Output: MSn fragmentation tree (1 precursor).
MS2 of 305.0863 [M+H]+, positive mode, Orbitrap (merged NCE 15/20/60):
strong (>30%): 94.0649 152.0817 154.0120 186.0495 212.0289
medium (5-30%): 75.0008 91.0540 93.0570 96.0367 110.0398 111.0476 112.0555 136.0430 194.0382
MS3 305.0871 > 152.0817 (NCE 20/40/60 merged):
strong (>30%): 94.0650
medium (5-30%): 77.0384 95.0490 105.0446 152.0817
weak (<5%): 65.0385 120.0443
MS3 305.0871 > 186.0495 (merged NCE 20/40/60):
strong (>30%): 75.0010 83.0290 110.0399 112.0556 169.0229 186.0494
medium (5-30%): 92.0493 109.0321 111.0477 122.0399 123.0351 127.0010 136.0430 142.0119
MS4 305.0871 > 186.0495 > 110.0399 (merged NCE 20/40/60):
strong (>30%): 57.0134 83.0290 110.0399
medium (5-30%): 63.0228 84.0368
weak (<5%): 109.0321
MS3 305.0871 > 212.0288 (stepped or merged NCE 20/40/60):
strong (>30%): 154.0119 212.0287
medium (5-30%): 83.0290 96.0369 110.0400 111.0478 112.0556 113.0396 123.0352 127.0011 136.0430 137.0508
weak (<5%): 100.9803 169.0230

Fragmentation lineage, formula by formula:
C14H14FN4OS+ -(C7H4FNS)-> C7H10N3O+
C14H14FN4OS+ -(C7H5NO)-> C7H9FN3S+ -(CH4N2S)-> C6H5FN+
C14H14FN4OS+ -(C6H7N)-> C8H7FN3OS+
Formula	C14H13FN4OS
Smiles	O=C(NNC(=S)Nc1ccc(F)cc1)Nc1ccccc1
